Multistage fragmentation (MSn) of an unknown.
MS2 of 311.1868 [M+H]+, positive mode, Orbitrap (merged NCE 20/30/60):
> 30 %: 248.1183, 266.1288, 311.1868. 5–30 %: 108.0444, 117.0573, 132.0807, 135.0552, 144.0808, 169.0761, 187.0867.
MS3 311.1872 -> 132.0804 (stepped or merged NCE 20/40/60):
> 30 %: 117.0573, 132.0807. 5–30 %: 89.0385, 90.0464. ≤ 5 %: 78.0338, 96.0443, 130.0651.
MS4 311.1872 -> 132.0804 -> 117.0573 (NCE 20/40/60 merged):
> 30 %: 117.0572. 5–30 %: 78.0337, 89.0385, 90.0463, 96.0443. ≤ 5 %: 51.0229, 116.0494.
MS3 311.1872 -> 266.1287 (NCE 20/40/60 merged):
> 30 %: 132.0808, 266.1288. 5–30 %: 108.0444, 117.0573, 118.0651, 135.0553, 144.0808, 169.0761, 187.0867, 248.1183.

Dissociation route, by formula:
C18H23N4O+ -(C9H13N3O)-> C9H10N+ -(CH3)-> C8H7N+
C18H23N4O+ -(C2H7N)-> C16H16N3O+
Identify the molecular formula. C18H22N4O
Structure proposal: CN(C)C(=O)c1cccnc1N1CCC(c2ccccn2)CC1
